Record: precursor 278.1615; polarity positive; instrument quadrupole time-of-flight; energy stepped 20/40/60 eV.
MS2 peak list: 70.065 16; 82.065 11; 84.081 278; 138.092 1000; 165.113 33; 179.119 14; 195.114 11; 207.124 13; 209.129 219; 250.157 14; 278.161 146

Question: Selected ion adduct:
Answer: [M+H]+
Question: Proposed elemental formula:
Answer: C13H19N5O2
Question: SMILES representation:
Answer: CC(=O)N1CC(C(=O)N2CCCC2Cn2ccnn2)C1
